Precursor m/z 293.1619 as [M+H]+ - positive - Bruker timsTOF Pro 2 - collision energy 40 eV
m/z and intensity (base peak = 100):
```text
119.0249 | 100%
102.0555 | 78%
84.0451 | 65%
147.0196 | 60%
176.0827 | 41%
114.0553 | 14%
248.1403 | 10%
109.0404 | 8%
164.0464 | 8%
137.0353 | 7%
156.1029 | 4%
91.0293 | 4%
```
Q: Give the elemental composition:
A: C14H20N4O3
Q: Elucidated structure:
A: N(C(=O)N1CC(C)OCCC1C)c1ccc(C(N)=O)nc1
Q: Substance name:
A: rac-(2R,5R)-N-(6-carbamoylpyridin-3-yl)-2,5-dimethyl-1,4-oxazepane-4-carboxamide
